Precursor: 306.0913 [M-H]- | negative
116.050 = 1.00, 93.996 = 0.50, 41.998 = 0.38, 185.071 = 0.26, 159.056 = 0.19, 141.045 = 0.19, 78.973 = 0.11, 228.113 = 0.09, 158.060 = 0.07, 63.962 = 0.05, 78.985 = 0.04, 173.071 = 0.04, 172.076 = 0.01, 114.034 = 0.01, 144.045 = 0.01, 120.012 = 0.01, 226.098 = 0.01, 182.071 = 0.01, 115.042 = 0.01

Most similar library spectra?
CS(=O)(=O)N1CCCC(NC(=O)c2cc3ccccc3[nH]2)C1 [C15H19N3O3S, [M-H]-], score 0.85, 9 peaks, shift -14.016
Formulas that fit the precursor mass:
C9H18ClN7OS (+1.2 ppm), C14H17N3O3S (-1.6 ppm), C8H16F3N3O6 (-1.8 ppm), C22H13NO (-3.7 ppm), C15H18NO4P (+4.0 ppm); 25 CHNOPSFCl formulas within 5 ppm
Elemental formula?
C14H17N3O3S
Mass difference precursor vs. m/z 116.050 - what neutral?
C6H10N2O3S
Structural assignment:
CS(=O)(=O)N1CCN(C(=O)c2cccc3cc[nH]c23)CC1
Instrument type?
Orbitrap ID-X
Which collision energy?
NCE 60
